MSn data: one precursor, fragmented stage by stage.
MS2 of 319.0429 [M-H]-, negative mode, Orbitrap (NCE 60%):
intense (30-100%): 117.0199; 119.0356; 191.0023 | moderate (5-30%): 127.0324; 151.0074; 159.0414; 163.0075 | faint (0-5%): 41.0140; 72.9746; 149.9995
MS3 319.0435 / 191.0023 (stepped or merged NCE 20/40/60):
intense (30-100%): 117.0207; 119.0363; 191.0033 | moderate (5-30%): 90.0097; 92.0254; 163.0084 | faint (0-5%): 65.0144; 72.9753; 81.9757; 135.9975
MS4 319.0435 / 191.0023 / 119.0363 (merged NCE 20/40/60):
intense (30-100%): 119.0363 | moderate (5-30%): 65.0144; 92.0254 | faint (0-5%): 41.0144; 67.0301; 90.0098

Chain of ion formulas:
C12H11N6OS2-, minus C5H8N2S gives C7H3N4OS-, minus C2OS gives C5H3N4-
What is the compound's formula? C12H12N6OS2. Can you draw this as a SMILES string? Cc1nc(NC(=O)CSc2ncnc3nc[nH]c23)sc1C.
